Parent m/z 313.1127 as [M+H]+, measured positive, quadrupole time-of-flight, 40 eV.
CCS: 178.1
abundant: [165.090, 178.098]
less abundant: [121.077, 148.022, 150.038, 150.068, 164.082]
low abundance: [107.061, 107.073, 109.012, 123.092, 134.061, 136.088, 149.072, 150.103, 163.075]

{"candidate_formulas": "C11H19F2N2O4P (+1.2 ppm), C15H21ClN2OS (-2.8 ppm), C16H16N4OS (+3.0 ppm), C10H18F2N4O3S (-4.3 ppm); 48 CHNOPSFCl formulas within 10 ppm", "formula": "C16H16N4OS", "groups": "tertiary amine, benzene ring, thiazole", "smiles": "Cn1nc2c(cc1=O)CN(Cc1nc3ccccc3s1)CC2"}
